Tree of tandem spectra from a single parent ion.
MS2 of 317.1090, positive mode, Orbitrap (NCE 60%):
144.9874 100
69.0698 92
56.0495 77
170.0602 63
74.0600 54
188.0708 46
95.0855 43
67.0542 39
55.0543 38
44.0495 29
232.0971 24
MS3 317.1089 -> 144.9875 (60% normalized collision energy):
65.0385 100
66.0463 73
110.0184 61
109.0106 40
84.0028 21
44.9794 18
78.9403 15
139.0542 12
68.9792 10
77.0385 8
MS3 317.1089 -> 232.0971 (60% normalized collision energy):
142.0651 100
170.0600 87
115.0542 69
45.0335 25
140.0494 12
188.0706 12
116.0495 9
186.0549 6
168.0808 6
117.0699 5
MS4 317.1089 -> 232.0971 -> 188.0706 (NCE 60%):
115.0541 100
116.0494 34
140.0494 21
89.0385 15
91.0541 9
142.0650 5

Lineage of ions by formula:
C14H22ClN2O2S+ -(C8H16N2O2)-> C6H6ClS+
Question: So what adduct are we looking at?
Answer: [M+H]+
Question: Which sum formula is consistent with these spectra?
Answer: C14H21ClN2O2S
Question: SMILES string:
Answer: O=C(NCCc1ccc(Cl)s1)NC1CCOC(C)(C)C1
